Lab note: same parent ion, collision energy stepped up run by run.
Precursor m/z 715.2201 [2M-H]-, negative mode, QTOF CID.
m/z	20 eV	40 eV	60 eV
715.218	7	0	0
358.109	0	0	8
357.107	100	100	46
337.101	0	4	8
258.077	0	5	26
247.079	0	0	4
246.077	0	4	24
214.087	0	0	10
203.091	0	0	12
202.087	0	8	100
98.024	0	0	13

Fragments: 258.077 C14H12NO4-; 246.077 C13H12NO4-; 214.087 C13H12NO2-; 202.087 C12H12NO2-; 98.024 C4H4NO2-
Formula: C16H17F3N2O4
Smiles: O=C(O)c1cccc(CCNC(=O)C2CC(=O)N(CC(F)(F)F)C2)c1
